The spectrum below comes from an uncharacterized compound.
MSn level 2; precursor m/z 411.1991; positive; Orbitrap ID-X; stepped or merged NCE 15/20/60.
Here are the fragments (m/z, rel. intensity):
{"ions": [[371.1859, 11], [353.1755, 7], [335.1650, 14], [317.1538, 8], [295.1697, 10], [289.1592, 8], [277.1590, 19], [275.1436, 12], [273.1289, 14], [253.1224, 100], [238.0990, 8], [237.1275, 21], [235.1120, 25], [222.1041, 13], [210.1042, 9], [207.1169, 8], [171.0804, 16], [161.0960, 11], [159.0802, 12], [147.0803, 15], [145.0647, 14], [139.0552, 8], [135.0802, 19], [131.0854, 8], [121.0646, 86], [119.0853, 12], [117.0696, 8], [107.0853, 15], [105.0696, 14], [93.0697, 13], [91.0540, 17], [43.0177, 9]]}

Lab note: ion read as [M+H]+, so M = 411.1991 - 1.0073 = 410.1918 Da.
54 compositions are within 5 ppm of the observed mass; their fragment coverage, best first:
C22H31FO4S -2.2 ppm, 98%
C22H28F2O5 +3.3 ppm, 98%
C20H25F3N4O2 -2.8 ppm, 94%
Fragment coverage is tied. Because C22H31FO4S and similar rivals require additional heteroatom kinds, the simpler C22H28F2O5 is chosen (+3.3 ppm; RDBE 8).
Consistent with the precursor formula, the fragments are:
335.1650 C19H24FO4+, loss of C3H5FO
253.1224 C17H17O2+, loss of C5H12F2O3
147.0803 C10H11O+, loss of C12H18F2O4
135.0802 C9H11O+, loss of C13H18F2O4
121.0646 C8H9O+, loss of C14H20F2O4
107.0853 C8H11+, loss of C14H18F2O5
91.0540 C7H7+, loss of C15H22F2O5
Chemotaxonomic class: Steroids and steroid derivatives / Hydroxysteroids
Candidate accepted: CC1CC2C3CC(F)C4=CC(=O)C=CC4(C)C3(F)C(O)CC2(C)C1(O)C(=O)CO, C22H28F2O5.
